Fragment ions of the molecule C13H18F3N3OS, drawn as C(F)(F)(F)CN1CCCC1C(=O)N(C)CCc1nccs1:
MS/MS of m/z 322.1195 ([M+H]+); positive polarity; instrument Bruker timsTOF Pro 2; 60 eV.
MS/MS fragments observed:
mass_to_charge: [83.011, 110.022, 150.053, 152.069]
intensity: [166, 847, 56, 999]
label: ["C2H2F3+", "C3H3F3N+", "C6H7F3N+", "C6H9F3N+"]
CCS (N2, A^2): 163.0
